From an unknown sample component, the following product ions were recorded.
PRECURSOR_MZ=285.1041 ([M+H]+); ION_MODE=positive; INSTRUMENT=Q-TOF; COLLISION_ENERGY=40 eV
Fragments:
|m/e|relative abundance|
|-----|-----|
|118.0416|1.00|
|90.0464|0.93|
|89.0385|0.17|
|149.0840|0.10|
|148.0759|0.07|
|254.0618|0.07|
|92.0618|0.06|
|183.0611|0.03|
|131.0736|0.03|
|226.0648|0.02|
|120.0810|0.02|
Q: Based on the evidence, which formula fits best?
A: C16H13FN2O2
Q: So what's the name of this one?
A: 3-[(2-cyano-3-fluorophenoxy)methyl]-N-methylbenzamide
Q: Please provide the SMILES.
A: CNC(=O)c1cccc(COc2cccc(F)c2C#N)c1
